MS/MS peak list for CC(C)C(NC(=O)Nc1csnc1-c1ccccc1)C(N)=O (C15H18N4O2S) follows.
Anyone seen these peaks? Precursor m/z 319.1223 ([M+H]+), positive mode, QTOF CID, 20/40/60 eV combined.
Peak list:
MINOR (≤ 5 %) at m/z 102.0340 132.0451 141.0455 158.0067 [C9H4NS+] 177.0490 [C9H9N2S+] 302.0975 [C15H16N3O2S+] 319.1221 [C15H19N4O2S+].
MODERATE (5–30 %) at m/z 72.0817 [C4H10N+] 117.1030 [C5H13N2O+] 274.1017 [C14H16N3OS+].
MAJOR (> 30 %) at m/z 185.0175 [C10H5N2S+] 203.0281 [C10H7N2OS+].
